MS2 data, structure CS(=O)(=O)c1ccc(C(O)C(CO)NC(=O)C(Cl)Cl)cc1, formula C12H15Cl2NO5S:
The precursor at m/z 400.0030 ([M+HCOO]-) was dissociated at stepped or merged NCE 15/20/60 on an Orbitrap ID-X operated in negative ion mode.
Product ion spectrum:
353.996:999[C12H14Cl2NO5S-] 78.985:177[CH3O2S-] 290.025:169[C11H13ClNO4S-] 119.050:103[C8H7O-] 168.996:64 188.999:62 185.027:60[C8H9O3S-] 227.038:58[C10H11O4S-]
